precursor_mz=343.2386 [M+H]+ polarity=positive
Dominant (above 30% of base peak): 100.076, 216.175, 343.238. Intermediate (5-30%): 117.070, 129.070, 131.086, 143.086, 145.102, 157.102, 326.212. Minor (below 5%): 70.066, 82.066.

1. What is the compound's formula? C21H30N2O2
2. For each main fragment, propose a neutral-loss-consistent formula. 216.175 C15H22N+, 157.102 C12H13+, 131.086 C10H11+, 117.070 C9H9+, 100.076 C5H10NO+
3. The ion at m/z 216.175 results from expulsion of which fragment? C6H9NO2
4. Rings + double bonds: 8
5. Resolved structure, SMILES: C1(N)(C(=O)N2CCCC3(CCCCc4ccccc43)C2)CCOCC1
6. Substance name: 4-({6,7,8,9-tetrahydrospiro[benzo[7]annulene-5,3'-piperidin]-1'-yl}carbonyl)oxan-4-amine
7. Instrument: Bruker timsTOF Pro 2
8. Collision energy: stepped 20/40/60 eV
9. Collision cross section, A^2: 181.1
